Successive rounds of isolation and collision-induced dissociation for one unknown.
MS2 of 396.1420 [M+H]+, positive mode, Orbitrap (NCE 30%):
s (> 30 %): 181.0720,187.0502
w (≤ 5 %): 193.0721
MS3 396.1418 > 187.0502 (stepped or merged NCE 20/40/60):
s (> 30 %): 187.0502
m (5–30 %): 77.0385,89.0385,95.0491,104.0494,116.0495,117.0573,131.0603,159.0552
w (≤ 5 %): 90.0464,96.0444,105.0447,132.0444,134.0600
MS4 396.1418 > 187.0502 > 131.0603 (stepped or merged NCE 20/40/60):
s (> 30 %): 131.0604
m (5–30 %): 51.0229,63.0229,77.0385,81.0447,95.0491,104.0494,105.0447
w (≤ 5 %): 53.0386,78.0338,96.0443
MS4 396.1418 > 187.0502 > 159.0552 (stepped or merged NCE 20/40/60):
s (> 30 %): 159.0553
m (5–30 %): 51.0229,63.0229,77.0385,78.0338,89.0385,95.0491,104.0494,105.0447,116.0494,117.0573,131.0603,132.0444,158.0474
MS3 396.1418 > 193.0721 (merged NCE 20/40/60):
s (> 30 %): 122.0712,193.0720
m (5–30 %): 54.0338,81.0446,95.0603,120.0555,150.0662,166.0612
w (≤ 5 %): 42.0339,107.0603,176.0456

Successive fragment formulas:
C18H18N7O4+ -(C8H11N5O2)-> C10H7N2O2+ -(C2O2)-> C8H7N2+
C18H18N7O4+ -(C8H11N5O2)-> C10H7N2O2+ -(CO)-> C9H7N2O+
C18H18N7O4+ -(C10H9N3O2)-> C8H9N4O2+
Formula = C18H17N7O4
Smiles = O=c1[nH]ccn1-c1ccc(C(=O)NCC2(c3nccn3C)NC(=O)NC2=O)cc1
